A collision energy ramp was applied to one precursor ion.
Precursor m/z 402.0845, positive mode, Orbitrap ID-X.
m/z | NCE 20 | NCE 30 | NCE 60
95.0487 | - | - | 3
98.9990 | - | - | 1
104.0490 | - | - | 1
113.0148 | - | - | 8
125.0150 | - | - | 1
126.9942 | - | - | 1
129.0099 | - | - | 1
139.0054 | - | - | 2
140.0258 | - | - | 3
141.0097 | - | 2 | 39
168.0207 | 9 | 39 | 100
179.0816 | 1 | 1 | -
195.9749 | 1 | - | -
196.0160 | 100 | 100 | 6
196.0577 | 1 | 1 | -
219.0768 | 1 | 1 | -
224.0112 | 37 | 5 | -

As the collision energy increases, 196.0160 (C9H7ClNO2+) gives way to 168.0207 (C8H7ClNO+) as the dominant ion.
- Which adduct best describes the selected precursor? [M+H]+
- What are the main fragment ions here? 196.0160 C9H7ClNO2+; 168.0207 C8H7ClNO+; 141.0097 C7H6ClO+
- Elemental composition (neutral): C19H16ClN3O5
- Molecular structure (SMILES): n1c(-c2ccc(OC)cc2OC)noc1CN1C(=O)COc2ccc(Cl)cc21
